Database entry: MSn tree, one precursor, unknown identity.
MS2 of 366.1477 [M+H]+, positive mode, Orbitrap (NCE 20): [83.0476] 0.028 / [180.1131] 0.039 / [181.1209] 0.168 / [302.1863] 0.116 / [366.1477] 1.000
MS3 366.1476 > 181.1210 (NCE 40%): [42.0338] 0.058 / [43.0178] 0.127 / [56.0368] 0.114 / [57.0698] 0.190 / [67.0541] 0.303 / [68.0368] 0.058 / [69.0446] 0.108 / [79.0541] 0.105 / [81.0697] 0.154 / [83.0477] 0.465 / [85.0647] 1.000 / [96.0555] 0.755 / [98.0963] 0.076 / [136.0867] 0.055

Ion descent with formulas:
C17H24N3O4S+ -(C8H9O3S)-> C9H15N3O+
1. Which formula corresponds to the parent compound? C17H23N3O4S
2. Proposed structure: O=S(=O)(CCOc1ccccc1)Nc1cnn(CC2CCCCO2)c1
